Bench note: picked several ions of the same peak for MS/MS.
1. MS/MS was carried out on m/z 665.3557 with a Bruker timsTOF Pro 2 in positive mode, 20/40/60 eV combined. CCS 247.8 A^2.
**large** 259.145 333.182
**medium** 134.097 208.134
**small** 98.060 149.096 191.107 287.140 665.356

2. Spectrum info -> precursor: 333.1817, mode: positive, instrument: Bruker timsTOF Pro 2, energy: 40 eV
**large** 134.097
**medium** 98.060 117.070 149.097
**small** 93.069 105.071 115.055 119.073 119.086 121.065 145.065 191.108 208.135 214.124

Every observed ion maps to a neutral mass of 332.1742 from 665.3557 as [2M+H]+; 332.1744 from 333.1817 as [M+H]+.
1. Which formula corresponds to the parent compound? C18H24N2O4
2. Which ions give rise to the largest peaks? from the [2M+H]+ precursor, 333.182 C18H25N2O4+; 259.145 C15H19N2O2+; 208.134 C12H18NO2+; 134.097 C9H12N+; 98.060 C5H8NO+
3. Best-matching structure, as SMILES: C1CCC(C(=O)NC(Cc2ccc(C)cc2)C(=O)OCC)NC1=O
